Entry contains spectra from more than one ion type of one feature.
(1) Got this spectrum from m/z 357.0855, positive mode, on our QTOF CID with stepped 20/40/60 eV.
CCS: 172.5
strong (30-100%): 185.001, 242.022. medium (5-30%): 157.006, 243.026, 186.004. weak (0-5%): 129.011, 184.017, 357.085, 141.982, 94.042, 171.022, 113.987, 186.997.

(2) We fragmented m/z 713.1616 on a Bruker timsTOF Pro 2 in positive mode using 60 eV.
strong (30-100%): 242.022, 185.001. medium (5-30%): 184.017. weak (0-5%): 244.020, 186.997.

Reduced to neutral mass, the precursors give 356.0782 from 357.0855 as [M+H]+, 356.0772 from 713.1616 as [2M+H]+.
Question: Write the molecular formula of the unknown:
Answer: C15H17ClN2O6
Question: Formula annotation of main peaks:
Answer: from the [M+H]+ precursor, 242.022 C10H9ClNO4+; 185.001 C8H6ClO3+; 184.017 C8H7ClNO2+; 157.006 C7H6ClO2+; 129.011 C6H6ClO+
Question: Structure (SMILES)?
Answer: COc1cc(C(=O)N2CCCC2C(=O)O)cc(Cl)c1OCC(N)=O
